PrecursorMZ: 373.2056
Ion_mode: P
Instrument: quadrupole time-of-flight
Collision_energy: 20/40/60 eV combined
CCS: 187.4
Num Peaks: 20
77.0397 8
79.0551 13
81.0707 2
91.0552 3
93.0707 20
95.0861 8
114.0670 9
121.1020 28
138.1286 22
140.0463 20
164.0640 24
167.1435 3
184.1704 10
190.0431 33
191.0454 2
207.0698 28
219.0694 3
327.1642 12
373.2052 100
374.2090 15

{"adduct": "[M+H]+", "neutral_mass": "372.1973", "formula": "C17H26F2N4O3", "smiles": "n1c(NC(=O)NC2CC(OCC)C23CCCCC3)cc(OC(F)F)n1C"}
